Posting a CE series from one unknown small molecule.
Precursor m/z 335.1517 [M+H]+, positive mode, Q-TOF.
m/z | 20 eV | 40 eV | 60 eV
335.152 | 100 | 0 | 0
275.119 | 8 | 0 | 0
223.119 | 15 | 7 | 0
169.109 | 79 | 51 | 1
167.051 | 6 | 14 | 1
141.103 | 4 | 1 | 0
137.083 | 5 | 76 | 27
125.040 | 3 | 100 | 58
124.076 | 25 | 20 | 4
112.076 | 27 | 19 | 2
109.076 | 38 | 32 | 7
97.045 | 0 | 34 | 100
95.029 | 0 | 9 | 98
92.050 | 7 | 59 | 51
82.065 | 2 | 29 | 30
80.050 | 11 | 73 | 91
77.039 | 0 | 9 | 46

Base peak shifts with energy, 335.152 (C16H20FN4O3+) first, then 97.045 (C6H6F+) at the top of the ramp.
Assign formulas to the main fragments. 223.119 C10H15N4O2+, 167.051 C9H8FO2+, 137.083 C6H9N4+, 125.040 C7H6FO+, 124.076 C7H10NO+, 112.076 C6H10NO+, 97.045 C6H6F+, 95.029 C6H4F+. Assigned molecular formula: C16H19FN4O3. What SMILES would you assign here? C1(c2c[nH]nn2)CN(C(=O)CCOc2ccccc2F)CC1OC.
